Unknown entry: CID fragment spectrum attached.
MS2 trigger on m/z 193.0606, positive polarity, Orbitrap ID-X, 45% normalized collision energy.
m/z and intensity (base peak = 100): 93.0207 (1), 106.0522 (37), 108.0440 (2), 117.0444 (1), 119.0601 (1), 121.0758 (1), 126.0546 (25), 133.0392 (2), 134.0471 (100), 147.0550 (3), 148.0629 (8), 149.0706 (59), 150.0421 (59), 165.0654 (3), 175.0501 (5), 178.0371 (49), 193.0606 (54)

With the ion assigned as [M+H]+, the free molecule has mass 193.0606 - 1.0073 = 192.0533.
Candidates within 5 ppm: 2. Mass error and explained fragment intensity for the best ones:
C7H10F2N2S +0.2 ppm, 24%
C9H8N2O3 -0.9 ppm, 100%
The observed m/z 134.0471 matches C7H6N2O+, which is contained in C9H8N2O3 and absent from C7H10F2N2S.
Formula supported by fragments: C9H8N2O3, -0.9 ppm, RDBE 7.
MS2 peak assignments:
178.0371 C8H6N2O3+, loss of a methyl radical (CH3)
175.0501 C9H7N2O2+, loss of water (H2O)
165.0654 C8H9N2O2+, loss of carbon monoxide (CO)
150.0421 C7H6N2O2+, loss of C2H3O
149.0706 C8H9N2O+, loss of carbon dioxide (CO2)
148.0629 C8H8N2O+, loss of CHO2
147.0550 C8H7N2O+, loss of formic acid (or H2O + CO) (CH2O2)
134.0471 C7H6N2O+, loss of C2H3O2
106.0522 C6H6N2+, loss of C3H3O3
Observed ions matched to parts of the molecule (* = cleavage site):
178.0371 *Oc1ccn2c(C(=O)O)cnc2c1
175.0501 *C(=O)c1cnc2cc(OC)ccn12
149.0706 *c1cnc2cc(OC)ccn12
148.0629 *c1cnc2cc(OC)ccn12
The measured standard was 7-METHOXYIMIDAZO[1,2-A]PYRIDINE-3-CARBOXYLIC ACID (C9H8N2O3), SMILES COc1ccn2c(C(=O)O)cnc2c1.
